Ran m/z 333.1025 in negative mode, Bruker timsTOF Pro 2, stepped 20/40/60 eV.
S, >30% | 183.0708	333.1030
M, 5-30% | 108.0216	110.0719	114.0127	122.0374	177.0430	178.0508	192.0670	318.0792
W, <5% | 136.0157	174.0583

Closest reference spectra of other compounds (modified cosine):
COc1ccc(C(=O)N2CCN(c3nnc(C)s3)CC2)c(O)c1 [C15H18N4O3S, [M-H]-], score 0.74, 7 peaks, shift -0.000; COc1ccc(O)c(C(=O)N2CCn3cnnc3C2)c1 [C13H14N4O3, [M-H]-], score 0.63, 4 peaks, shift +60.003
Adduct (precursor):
[M-H]-
Identify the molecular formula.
C15H18N4O3S
Fragment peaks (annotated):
318.0792 C14H14N4O3S-; 192.0670 C10H10NO3-; 183.0708 C7H11N4S-; 178.0508 C9H8NO3-; 114.0127 C3H4N3S-
Losses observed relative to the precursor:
CH3 (a methyl radical) to 318.0792
Groups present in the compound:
amide; phenol; methoxy; benzene ring; piperazine
Propose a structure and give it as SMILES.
n1nc(N2CCN(C(=O)c3cccc(OC)c3O)CC2)sc1C
Name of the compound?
2-methoxy-6-[4-(5-methyl-1,3,4-thiadiazol-2-yl)piperazine-1-carbonyl]phenol
